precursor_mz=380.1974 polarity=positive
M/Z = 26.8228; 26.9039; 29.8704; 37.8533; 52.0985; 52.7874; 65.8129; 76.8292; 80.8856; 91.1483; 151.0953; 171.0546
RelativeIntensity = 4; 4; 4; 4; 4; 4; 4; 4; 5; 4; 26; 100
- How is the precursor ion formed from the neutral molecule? [M+H]+
- Formulas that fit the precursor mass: C22H25N3O3 (+1.4 ppm), C20H30NO4P (-3.0 ppm), C14H29N5O5S (+3.1 ppm); 59 CHNOPSFCl formulas within 10 ppm
- What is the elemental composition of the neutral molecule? C22H25N3O3
- Unsaturation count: 12
- What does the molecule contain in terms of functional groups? amide, methoxy, benzene ring, pyrazole
- Connectivity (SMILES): COc1ccccc1C(CNC(=O)c1c[nH]nc1-c1ccccc1)OC(C)C
- Which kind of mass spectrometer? Bruker timsTOF Pro 2
- Which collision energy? 20/40/60 eV combined
- CCS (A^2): 280.8
